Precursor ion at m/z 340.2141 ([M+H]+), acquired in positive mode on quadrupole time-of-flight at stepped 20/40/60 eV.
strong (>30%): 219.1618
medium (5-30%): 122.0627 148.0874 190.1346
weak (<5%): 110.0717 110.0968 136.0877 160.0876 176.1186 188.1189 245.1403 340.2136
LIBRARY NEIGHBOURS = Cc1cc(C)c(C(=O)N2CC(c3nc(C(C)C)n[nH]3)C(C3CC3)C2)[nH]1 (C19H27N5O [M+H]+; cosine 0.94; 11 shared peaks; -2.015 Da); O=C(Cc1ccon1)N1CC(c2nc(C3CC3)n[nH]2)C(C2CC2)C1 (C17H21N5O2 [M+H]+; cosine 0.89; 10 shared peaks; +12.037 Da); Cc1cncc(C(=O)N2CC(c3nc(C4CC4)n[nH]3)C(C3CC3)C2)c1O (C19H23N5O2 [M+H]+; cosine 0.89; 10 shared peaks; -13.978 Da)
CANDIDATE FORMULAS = C19H25N5O (+2.7 ppm), C14H31FN3O3P (-5.6 ppm), C12H30N5O4P (+9.7 ppm); 21 CHNOPSFCl formulas within 10 ppm
FORMULA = C19H25N5O
SMILES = N1(C(=O)c2[nH]c(C)cc2C)CC(c2nc(C3CC3)n[nH]2)C(C2CC2)C1
